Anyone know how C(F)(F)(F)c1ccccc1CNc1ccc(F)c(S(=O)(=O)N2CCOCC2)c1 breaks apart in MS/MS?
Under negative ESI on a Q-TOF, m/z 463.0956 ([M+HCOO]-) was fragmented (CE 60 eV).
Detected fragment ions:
145.027 999 C7H4F3-
227.055 126
150.023 121 C4H8NO3S-
135.033 52
207.048 29
122.043 27
Collision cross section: 194.0
